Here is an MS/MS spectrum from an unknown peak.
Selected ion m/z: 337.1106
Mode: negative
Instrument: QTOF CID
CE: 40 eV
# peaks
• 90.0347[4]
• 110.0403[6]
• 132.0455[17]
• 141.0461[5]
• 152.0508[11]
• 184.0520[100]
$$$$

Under [M-H]-, neutral M equals 337.1106 + 1.0073 = 338.1179 Da.
Of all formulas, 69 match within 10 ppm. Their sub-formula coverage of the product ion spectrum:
C18H15FN4O2 -0.1 ppm, 100%
C11H15FN10S -2.1 ppm, 100%
C13H16ClFN8 +2.4 ppm, 100%
The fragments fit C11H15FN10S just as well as C18H15FN4O2, but the true formula is C18H15FN4O2 (-0.1 ppm, RDBE 13).
Fragment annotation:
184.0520 C10H6N3O-, loss of C8H8FNO
141.0461 C9H5N2-, loss of C9H9FN2O2
132.0455 C8H6NO-, loss of C10H8FN3O
110.0403 C6H5FN-, loss of C12H9N3O2
90.0347 C6H4N-, loss of C12H10FN3O2
Each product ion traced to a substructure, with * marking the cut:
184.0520 *C(=O)Nc1cccc(-c2ncc[nH]2)c1
141.0461 *c1cccc(-c2ncc[nH]2)c1
132.0455 *c1ccc(NC(C)=O)cc1*
110.0403 *Nc1ccc(F)c(*)c1
Pretty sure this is 5-acetamido-2-fluoro-N-[3-(1H-imidazol-2-yl)phenyl]benzamide, C18H15FN4O2, SMILES CC(=O)Nc1ccc(F)c(C(=O)Nc2cccc(-c3ncc[nH]3)c2)c1.
